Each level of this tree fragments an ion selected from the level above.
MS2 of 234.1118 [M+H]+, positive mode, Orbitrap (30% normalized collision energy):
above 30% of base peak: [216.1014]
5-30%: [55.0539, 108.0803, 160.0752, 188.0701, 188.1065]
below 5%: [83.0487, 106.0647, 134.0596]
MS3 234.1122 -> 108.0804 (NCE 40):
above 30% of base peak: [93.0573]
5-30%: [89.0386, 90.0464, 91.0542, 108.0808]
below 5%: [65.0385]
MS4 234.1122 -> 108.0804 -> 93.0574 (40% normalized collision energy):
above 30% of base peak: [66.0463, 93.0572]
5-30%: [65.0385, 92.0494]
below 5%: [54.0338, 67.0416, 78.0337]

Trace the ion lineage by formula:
C13H16NO3+ -(C6H6O3)-> C7H10N+ -(CH3)-> C6H7N+
Formula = C13H15NO3
Smiles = Cc1ccc(NC(=O)C2CCC2)cc1C(=O)O
